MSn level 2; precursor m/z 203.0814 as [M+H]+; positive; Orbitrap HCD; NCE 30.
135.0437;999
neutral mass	202.0742
formula	C11H10N2O2
precursor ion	C11H11N2O2+
smiles	O=C(O)c1cccc(Cn2cccn2)c1
